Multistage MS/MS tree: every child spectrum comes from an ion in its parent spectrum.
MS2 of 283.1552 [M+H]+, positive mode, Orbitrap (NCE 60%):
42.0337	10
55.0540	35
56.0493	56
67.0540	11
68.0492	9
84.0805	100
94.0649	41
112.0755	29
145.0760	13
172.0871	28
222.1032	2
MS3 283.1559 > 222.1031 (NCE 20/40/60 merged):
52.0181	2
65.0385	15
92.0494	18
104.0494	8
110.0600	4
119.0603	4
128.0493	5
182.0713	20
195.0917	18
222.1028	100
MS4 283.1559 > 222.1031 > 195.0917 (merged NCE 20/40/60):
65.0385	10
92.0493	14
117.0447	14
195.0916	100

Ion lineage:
C16H19N4O+ -(C2H7NO)-> C14H12N3+ -(CHN)-> C13H11N2+
Formula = C16H18N4O
Smiles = O=C(Nc1cnc(-c2ccccc2)nc1)C1CCNCC1
Name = N-(2-phenylpyrimidin-5-yl)piperidine-4-carboxamide
